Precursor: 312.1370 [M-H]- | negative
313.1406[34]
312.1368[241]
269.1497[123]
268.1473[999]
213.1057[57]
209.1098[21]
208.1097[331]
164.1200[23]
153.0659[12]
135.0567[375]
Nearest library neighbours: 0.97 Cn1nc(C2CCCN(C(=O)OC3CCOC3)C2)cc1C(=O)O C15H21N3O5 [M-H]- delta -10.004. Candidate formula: C14H20FN3O4. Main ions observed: 268.1473 C13H19FN3O2-; 135.0567 C7H7N2O-. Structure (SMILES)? Cn1nc(C2CCCN(C(=O)OCCCF)C2)cc1C(=O)O. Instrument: Bruker timsTOF Pro 2. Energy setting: 20 eV. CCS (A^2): 173.3.
